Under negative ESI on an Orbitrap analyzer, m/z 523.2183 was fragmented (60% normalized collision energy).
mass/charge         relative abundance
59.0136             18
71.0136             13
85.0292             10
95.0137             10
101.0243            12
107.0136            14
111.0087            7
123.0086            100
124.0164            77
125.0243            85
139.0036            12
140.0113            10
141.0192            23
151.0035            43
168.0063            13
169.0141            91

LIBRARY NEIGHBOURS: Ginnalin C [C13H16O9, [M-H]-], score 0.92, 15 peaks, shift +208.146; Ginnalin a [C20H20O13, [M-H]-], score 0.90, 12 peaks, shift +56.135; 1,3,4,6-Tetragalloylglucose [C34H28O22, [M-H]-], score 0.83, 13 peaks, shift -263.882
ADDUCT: [M-H]-
CANDIDATE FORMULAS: C26H36O11 (-0.4 ppm), C15H32F4N10O4S (-1.7 ppm), C28H38F2O3S2 (+4.8 ppm); 183 CHNOPSFCl formulas within 5 ppm
FORMULA: C26H36O11
FRAGMENTS: 169.0141 C7H5O5-; 125.0243 C6H5O3-; 123.0086 C6H3O3-
DIAGNOSTIC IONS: 169.0141 = gallate; 59.0136 = acetate or sugar cross-ring ion
CLASS: Fatty acyl glycosides
SMILES: O(CC1OC(OC(C)CCC2C(C)=CC(=O)CC2(C)C)C(O)C(O)C1O)C(=O)c1cc(O)c(O)c(O)c1
